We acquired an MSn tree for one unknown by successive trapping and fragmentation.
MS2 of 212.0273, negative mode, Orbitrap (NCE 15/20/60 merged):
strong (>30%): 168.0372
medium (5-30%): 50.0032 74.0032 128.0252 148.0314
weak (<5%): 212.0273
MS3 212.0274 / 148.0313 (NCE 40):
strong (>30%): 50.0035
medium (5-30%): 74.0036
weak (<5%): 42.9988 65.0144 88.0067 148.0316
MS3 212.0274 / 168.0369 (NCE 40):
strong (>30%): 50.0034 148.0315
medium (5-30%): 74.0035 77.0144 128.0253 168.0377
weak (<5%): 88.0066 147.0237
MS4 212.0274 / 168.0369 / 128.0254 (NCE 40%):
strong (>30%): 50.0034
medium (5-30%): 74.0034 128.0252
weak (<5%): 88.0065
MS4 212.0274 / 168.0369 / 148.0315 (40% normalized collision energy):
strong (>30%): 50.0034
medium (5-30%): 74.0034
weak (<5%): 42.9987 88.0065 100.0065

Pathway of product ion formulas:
C8H4F2N3O2-, minus CHFO2 gives C7H3FN3-
C8H4F2N3O2-, minus CO2 gives C7H4F2N3-, minus F2H2 gives C7H2N3-
C8H4F2N3O2-, minus CO2 gives C7H4F2N3-, minus FH gives C7H3FN3-
Adduct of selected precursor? [M-H]-
Deduce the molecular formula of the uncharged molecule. C8H5F2N3O2
Structure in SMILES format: O=C(O)c1c(C(F)F)nc2cnccn12
